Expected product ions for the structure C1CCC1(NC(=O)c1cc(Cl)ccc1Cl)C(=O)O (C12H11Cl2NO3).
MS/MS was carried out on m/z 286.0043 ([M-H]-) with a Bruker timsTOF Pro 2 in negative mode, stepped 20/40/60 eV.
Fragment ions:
m/z	intensità (%)	assegnazione
140.036	3.2	C6H6NO3-
144.961	35.5	C6H3Cl2-
178.007	13.3	C9H5ClNO-
198.960	2.8	C8H3Cl2NO-
213.983	5.4	C9H6Cl2NO-
257.973	23.7	C10H6Cl2NO3-
286.004	100.0	C12H10Cl2NO3-
